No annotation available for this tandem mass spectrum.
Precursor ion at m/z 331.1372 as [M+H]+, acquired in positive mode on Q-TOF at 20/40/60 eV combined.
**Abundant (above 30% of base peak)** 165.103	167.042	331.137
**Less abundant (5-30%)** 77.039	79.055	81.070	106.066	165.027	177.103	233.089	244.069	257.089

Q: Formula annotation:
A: C17H16F2N4O
Q: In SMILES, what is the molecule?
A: Cc1nnc(C2CC23CCN(c2c(F)cc(C#N)cc2F)CC3)o1
Q: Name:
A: 3,5-difluoro-4-[1-(5-methyl-1,3,4-oxadiazol-2-yl)-6-azaspiro[2.5]octan-6-yl]benzonitrile
